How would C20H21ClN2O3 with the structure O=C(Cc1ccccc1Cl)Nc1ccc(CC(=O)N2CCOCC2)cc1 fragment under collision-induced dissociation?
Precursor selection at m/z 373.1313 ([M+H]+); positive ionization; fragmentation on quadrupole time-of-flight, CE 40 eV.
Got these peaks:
- Strong: 88.0761, 106.0660
- Medium: 125.0161
- Weak: 70.0657, 258.0680
CCS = 198.3
